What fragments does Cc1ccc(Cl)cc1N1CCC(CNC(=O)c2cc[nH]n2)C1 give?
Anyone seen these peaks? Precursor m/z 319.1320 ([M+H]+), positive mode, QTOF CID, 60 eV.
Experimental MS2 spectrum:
95.024:1.000 = C4H3N2O+,154.042:0.323 = C8H9ClN+,117.058:0.218 = C8H7N+,125.015:0.214 = C7H6Cl+,144.081:0.098 = C10H10N+,178.042:0.077 = C10H9ClN+,91.055:0.072 = C7H7+,131.073:0.062 = C9H9N+,
130.066:0.059 = C9H8N+,152.027:0.052 = C8H7ClN+,164.027:0.051 = C9H7ClN+,97.040:0.044 = C4H5N2O+,89.039:0.043 = C7H5+,84.082:0.041 = C5H10N+,206.073:0.039 = C12H13ClN+
